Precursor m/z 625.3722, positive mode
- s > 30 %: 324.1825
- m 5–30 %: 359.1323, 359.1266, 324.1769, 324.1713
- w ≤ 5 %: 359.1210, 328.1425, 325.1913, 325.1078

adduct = [2M+Na]+
formula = C16H23N5O
instrument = Bruker timsTOF Pro 2
collision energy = 20 eV
ccs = 248.5
